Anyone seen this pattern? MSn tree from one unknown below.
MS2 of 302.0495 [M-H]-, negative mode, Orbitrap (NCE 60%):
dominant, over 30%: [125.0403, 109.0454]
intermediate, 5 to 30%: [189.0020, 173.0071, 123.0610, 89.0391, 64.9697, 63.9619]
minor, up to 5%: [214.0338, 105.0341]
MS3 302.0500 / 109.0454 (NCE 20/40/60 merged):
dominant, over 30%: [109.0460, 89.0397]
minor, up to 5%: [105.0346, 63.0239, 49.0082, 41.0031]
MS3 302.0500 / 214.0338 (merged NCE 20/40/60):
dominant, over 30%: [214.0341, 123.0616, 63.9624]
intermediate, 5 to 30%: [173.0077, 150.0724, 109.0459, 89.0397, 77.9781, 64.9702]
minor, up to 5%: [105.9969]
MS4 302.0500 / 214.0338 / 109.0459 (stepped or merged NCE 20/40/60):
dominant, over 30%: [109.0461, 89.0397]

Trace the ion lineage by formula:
C12H13FNO5S-, minus C5H7NO5S gives C7H6F-
{"formula": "C12H14FNO5S", "smiles": "Cc1cc(F)cc(S(=O)(=O)N2CCOCC2C(=O)O)c1"}
